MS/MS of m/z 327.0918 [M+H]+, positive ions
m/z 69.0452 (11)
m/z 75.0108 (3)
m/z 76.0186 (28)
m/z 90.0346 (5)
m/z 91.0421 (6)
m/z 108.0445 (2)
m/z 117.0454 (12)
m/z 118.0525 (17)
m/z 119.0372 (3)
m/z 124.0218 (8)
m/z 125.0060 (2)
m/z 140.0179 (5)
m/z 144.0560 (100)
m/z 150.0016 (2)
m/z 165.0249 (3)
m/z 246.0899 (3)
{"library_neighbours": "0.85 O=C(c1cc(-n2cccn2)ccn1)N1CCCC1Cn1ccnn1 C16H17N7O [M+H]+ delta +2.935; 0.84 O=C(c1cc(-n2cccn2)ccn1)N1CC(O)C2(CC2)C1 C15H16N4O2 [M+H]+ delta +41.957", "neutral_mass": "326.0837", "candidate_formulas": "C10H19ClF4N2OS (+0.8 ppm), C16H14N4O2S (+2.4 ppm), C15H18O6S (+6.5 ppm), C13H24ClO3PS (-8.3 ppm), C14H13F3N4S (+9.9 ppm); 84 CHNOPSFCl formulas within 10 ppm", "formula": "C16H14N4O2S", "fragments": "144.0560 C8H6N3+, 124.0218 C6H6NS+, 91.0421 C6H5N+, 76.0186 C5H2N+, 69.0452 C3H5N2+", "groups": "amide, benzene ring, pyridine, pyrazole", "smiles": "CS(=O)c1ccc(NC(=O)c2cc(-n3cccn3)ccn2)cc1", "name": "N-(4-methanesulfinylphenyl)-4-(1H-pyrazol-1-yl)pyridine-2-carboxamide", "instrument": "Bruker timsTOF Pro 2", "collision_energy": "60 eV"}
